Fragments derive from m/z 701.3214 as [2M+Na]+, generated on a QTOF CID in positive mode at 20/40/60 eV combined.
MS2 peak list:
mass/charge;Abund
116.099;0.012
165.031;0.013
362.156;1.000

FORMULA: C18H23F2NO3
NAME: 3-(2,4-difluorophenyl)-1-[2-(4-hydroxyoxan-3-yl)pyrrolidin-1-yl]propan-1-one
SMILES: Fc1ccc(CCC(=O)N2CCCC2C2COCCC2O)c(F)c1
